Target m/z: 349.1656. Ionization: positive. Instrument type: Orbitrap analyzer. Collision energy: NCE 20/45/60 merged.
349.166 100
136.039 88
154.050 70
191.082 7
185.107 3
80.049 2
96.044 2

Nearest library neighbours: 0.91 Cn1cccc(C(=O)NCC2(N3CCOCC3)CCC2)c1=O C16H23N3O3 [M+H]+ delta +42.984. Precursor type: [M+H]+. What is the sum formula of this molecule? C20H20N4O2. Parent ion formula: C20H21N4O2+. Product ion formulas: 191.082 C10H11N2O2+, 136.039 C7H6NO2+. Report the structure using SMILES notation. Cn1cccc(C(=O)N2CC(n3c(C4CC4)nc4ccccc43)C2)c1=O.
